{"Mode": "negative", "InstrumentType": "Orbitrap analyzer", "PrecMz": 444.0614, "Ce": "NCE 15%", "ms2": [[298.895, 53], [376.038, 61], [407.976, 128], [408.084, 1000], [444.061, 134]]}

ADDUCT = [M+Cl]-
FORMULA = C21H19N3O2S2
PRECURSOR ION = C21H19ClN3O2S2-
FRAGMENTS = 408.084 C21H18N3O2S2-
SMILES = CC(C)N1C(=O)c2cccnc2Sc2cc(NC(=O)Cc3ccsc3)ccc21
